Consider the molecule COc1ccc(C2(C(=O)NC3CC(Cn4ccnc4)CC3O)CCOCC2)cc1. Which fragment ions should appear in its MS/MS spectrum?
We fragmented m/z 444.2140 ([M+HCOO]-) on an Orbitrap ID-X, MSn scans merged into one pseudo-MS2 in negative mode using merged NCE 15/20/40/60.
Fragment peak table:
398.2084/1.00,
206.0933/0.07,
175.0758/0.11,
145.0652/0.02,
67.0297/0.15,
44.9977/0.14,
41.9982/0.10
